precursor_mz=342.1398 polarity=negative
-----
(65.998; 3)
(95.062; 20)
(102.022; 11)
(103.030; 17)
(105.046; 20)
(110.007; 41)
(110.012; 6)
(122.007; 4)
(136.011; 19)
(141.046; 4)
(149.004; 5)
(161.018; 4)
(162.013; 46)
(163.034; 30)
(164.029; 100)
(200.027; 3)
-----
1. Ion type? [M-H]-
2. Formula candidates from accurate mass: C17H21N5OS (+1.2 ppm), C14H22FN5O2S (-2.2 ppm), C15H26N3O2PS (-3.7 ppm), C18H22N3O2P (+6.2 ppm), C10H26N5O4PS (+8.1 ppm); 49 CHNOPSFCl formulas within 10 ppm
3. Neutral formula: C17H21N5OS
4. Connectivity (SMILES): CCn1cc(C2OCCCC2Nc2ncnc3sc(C)cc23)cn1
5. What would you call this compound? N-[(2R,3S)-2-(1-ethyl-1H-pyrazol-4-yl)oxan-3-yl]-6-methylthieno[2,3-d]pyrimidin-4-amine
6. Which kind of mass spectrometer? Bruker timsTOF Pro 2
7. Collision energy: 60 eV
8. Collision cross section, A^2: 184.9
